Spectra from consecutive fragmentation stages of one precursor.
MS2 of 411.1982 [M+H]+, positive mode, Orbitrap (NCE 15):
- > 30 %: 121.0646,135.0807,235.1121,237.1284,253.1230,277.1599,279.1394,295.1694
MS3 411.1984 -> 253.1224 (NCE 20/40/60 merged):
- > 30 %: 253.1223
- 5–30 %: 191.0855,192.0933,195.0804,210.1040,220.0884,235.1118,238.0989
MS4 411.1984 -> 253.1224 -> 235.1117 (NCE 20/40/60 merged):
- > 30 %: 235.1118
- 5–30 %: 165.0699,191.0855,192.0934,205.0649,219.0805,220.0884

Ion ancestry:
C22H29F2O5+ -(C5H12F2O3)-> C17H17O2+ -(H2O)-> C17H15O+
1. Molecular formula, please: C22H28F2O5
2. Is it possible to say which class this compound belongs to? Lipids and lipid-like molecules > Steroids and steroid derivatives > Hydroxysteroids
3. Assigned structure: CC1CC2C3CC(F)C4=CC(=O)C=CC4(C)C3(F)C(O)CC2(C)C1(O)C(=O)CO
